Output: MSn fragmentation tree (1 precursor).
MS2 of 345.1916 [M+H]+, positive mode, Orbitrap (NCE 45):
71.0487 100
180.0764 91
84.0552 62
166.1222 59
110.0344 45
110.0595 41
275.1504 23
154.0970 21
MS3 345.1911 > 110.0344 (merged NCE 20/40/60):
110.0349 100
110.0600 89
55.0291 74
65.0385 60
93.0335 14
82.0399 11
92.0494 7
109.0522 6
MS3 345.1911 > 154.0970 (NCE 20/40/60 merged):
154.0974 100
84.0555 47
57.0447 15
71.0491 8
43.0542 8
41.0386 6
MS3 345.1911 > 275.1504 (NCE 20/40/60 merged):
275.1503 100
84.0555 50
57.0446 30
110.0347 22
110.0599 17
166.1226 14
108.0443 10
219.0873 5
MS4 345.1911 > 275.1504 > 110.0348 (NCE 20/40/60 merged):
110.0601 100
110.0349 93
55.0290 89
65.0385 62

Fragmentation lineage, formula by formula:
C18H25N4O3+ -(C14H21NO2)-> C4H4N3O+
C18H25N4O3+ -(C11H13NO2)-> C7H12N3O+
C18H25N4O3+ -(C4H6O)-> C14H19N4O2+ -(C10H15NO)-> C4H4N3O+
- Neutral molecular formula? C18H24N4O3
- Structure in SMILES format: c1(NC(=O)Nc2cnn(C3CCOC3)c2)ccc(OCCCC)cc1
